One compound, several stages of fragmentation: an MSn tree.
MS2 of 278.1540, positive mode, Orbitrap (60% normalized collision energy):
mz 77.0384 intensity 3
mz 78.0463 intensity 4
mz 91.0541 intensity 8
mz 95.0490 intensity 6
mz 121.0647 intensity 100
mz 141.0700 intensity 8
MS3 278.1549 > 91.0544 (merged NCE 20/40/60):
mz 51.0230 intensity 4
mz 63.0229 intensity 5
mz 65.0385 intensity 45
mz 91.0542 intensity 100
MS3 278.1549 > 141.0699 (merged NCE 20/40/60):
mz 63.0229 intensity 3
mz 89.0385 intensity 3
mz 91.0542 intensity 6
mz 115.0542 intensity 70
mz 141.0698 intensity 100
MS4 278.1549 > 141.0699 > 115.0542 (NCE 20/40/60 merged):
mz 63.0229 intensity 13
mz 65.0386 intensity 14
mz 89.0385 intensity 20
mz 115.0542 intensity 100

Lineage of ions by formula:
C19H20NO+ -(C12H13NO)-> C7H7+
C19H20NO+ -(C8H11NO)-> C11H9+ -(C2H2)-> C9H7+
- Which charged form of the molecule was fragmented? [M+H]+
- Give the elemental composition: C19H19NO
- Which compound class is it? Benzenoids / Naphthalenes
- What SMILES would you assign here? COc1ccc(CNCc2cccc3ccccc23)cc1
